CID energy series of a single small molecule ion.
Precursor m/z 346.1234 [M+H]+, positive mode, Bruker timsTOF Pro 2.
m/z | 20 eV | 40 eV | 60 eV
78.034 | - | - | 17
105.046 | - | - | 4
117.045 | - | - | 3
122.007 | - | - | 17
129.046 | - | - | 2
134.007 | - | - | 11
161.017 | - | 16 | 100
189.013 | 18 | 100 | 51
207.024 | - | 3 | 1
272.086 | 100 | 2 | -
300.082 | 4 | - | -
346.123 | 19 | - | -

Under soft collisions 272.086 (C14H14N3OS+) leads; under hard collisions 161.017 (C8H5N2S+) leads.
{"fragments": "272.086 C14H14N3OS+; 189.013 C9H5N2OS+; 161.017 C8H5N2S+; 78.034 C5H4N+", "formula": "C17H19N3O3S", "smiles": "CCOC(=O)C1(C)CCCN1C(=O)c1csc(-c2ccccn2)n1"}
